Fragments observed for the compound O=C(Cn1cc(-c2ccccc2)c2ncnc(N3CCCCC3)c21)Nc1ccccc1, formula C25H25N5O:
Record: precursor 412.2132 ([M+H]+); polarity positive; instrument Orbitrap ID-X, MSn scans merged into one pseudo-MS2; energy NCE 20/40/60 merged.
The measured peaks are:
223.098, 100; 291.161, 95; 181.076, 79; 208.087, 54; 249.114, 44; 209.095, 38; 154.065, 24; 412.214, 23
